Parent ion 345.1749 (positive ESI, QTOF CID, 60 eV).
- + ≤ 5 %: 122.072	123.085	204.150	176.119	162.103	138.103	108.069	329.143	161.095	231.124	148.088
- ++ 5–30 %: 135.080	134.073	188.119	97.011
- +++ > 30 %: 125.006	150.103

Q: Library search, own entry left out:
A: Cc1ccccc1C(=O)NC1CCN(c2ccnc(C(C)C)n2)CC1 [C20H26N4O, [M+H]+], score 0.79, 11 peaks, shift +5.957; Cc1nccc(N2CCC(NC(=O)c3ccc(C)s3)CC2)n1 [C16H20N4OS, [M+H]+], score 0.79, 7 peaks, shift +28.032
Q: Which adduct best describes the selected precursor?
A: [M+H]+
Q: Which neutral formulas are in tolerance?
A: C19H30Cl2O (+0.7 ppm), C18H24N4OS (+1.6 ppm), C14H30ClFN2O2S (-7.1 ppm); 50 CHNOPSFCl formulas within 10 ppm
Q: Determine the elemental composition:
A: C18H24N4OS
Q: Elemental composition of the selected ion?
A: C18H25N4OS+
Q: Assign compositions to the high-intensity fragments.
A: 188.119 C11H14N3+, 150.103 C8H12N3+, 134.073 C7H8N3+, 125.006 C6H5OS+, 97.011 C5H5S+
Q: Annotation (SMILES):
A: Cc1ccc(C(=O)NC2CCN(c3cc(C(C)C)ncn3)CC2)s1
